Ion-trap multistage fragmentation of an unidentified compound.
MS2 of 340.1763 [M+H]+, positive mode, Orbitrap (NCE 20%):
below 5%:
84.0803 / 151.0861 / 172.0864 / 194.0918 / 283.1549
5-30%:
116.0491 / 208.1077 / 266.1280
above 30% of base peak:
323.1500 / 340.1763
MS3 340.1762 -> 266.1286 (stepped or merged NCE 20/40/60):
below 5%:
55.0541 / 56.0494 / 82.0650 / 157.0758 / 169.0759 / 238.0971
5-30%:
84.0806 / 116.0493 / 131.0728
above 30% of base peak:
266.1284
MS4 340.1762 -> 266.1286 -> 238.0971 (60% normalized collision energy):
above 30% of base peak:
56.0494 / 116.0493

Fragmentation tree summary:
C18H22N5O2+ -(C2H6N2O)-> C16H16N3O+ -(C2H4)-> C14H12N3O+
Formula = C18H21N5O2
Name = Alogliptin
Smiles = c1(N2CCCC(N)C2)cc(=O)n(C)c(=O)n1Cc1ccccc1C#N
